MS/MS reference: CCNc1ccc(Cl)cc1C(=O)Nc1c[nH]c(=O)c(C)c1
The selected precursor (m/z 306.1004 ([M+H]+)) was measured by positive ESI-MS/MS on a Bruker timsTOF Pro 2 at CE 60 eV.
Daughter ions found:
> 30 %: 164.027 | 5–30 %: 80.050 101.039 107.061 125.072 128.050 129.058 140.027
Ion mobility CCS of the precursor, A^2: 178.3
